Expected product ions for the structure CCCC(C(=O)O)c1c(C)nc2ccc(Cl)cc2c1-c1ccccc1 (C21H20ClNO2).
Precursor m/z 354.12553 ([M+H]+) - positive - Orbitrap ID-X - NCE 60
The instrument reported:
354.12555 112
310.06328 611
308.12047 688
296.04742 222
294.06815 136
280.08897 949
278.07349 350
266.07307 754
265.06532 999
253.06538 211
251.04950 157
231.10429 150
